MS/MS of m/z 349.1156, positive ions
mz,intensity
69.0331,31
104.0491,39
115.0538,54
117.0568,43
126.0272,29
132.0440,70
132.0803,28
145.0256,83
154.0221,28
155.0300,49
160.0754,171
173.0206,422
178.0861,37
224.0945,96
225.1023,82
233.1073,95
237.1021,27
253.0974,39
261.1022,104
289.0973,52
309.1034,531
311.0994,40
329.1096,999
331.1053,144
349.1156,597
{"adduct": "[M+H]+", "neutral_mass": "348.1086", "candidate_formulas": "C18H15F3N2O2 (-0.7 ppm), C14H21ClN2O6 (-1.4 ppm), C21H14F2N2O (+2.6 ppm), C14H17N6O3P (-4.7 ppm); 49 CHNOPSFCl formulas within 5 ppm", "formula": "C18H15F3N2O2", "smiles": "C1(=O)CCCN1c1cccc(NC(=O)c2ccc(C(F)(F)F)cc2)c1", "instrument": "Orbitrap ID-X, MSn scans merged into one pseudo-MS2", "collision_energy": "merged NCE 20/30/40/60"}
